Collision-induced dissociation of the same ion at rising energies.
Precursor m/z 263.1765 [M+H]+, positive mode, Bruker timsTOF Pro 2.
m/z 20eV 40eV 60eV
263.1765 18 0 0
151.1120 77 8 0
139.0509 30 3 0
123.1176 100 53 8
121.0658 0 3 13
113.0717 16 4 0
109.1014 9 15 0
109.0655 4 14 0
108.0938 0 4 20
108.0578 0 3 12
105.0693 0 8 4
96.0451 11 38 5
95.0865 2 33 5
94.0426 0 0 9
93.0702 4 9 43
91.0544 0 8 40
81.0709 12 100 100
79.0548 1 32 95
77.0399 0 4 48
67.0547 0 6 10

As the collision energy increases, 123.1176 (C9H15+) gives way to 81.0709 (C6H9+) as the dominant ion.
Formula:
C15H22N2O2
Structure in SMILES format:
CC(C)=CC1C(C(=O)NCc2cc(C)on2)C1(C)C
So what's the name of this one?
2,2-dimethyl-N-[(5-methyl-1,2-oxazol-3-yl)methyl]-3-(2-methylprop-1-en-1-yl)cyclopropane-1-carboxamide
